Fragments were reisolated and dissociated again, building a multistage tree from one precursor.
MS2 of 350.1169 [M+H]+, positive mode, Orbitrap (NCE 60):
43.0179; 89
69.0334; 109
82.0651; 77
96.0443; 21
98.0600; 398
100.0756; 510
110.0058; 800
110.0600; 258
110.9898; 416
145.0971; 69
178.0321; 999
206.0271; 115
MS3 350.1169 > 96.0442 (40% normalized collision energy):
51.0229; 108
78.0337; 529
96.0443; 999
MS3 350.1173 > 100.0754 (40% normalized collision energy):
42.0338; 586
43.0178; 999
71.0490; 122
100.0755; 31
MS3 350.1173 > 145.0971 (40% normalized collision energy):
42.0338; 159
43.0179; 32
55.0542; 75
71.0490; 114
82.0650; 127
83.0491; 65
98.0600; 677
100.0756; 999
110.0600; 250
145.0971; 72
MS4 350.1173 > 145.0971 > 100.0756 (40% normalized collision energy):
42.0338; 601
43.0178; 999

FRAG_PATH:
C16H20N3O4S+ -(C11H14N2O3S)-> C5H6NO+
C16H20N3O4S+ -(C11H10N2O3S)-> C5H10NO+
C16H20N3O4S+ -(C10H7NO2S)-> C6H13N2O2+ -(CH3NO)-> C5H10NO+
1. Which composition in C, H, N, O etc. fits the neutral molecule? C16H19N3O4S
2. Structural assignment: Cc1oc(-c2cccs2)nc1CC(=O)N1CCC(O)(C(N)=O)CC1
